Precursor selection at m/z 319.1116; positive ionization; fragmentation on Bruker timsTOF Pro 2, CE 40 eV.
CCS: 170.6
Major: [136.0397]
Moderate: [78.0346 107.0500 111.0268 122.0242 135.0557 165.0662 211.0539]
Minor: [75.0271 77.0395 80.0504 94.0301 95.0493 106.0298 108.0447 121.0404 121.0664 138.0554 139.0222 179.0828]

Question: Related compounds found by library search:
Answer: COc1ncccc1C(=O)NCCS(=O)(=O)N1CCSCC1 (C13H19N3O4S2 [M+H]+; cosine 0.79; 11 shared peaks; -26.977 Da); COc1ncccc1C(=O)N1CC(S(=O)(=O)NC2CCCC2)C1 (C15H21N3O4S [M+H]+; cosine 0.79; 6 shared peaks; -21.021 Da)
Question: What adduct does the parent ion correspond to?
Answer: [M+H]+
Question: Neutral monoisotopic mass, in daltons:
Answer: 318.1038
Question: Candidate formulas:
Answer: C16H15F5O (+0.1 ppm), C16H18N2O3S (+1.6 ppm), C13H22ClF3OS (+3.5 ppm), C11H24FO5PS (-7.2 ppm), C12H24ClFO4S (-7.7 ppm); 64 CHNOPSFCl formulas within 10 ppm
Question: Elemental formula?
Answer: C16H18N2O3S
Question: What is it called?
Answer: 4-(2-methoxypyridine-3-carbonyl)-3-(5-methylfuran-2-yl)thiomorpholine
Question: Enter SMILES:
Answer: COc1ncccc1C(=O)N1CCSCC1c1ccc(C)o1
